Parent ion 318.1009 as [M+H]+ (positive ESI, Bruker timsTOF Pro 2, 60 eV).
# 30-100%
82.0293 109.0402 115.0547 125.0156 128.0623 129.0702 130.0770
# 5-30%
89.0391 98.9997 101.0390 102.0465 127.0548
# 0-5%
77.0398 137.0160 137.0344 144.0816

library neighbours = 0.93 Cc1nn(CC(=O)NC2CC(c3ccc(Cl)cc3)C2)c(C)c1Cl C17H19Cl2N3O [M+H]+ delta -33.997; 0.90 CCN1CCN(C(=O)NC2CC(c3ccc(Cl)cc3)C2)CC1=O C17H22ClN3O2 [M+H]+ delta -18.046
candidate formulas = C8H18Cl2FN7O (+0.7 ppm), C16H16ClN3O2 (+1.6 ppm), C10H23NO6S2 (-9.6 ppm); 55 CHNOPSFCl formulas within 10 ppm
formula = C16H16ClN3O2
fragments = 129.0702 C10H9+, 128.0623 C10H8+, 125.0156 C7H6Cl+
smiles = COc1cc(C(=O)N2CCC(c3cccc(Cl)c3)C2)ncn1
